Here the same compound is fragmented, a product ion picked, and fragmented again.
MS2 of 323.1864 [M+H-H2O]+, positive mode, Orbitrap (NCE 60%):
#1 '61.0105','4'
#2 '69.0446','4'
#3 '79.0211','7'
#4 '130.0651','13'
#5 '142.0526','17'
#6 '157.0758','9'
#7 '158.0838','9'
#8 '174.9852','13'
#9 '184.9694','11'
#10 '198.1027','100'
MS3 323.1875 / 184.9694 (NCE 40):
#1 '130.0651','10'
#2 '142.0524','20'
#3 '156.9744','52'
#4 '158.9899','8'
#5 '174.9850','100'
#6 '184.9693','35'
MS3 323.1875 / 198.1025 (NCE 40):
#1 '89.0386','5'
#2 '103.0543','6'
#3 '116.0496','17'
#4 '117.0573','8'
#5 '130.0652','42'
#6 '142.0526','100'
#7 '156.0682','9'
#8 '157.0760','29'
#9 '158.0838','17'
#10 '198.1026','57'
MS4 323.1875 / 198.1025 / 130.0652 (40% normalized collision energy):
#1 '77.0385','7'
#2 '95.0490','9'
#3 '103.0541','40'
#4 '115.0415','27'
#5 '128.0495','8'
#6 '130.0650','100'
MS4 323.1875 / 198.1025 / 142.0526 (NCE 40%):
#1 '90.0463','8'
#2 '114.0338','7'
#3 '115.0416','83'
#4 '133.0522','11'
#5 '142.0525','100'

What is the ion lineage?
C19H23N4O+, minus C7H11NO gives C12H12N3+, minus C3H4N2 gives C9H8N+
C19H23N4O+, minus C7H11NO gives C12H12N3+, minus C3H6N gives C9H6N2+
{"formula": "C19H24N4O2", "smiles": "CC(=O)NC1(C(=O)Nc2cc(C)n(-c3ccccc3)n2)CCCCC1"}
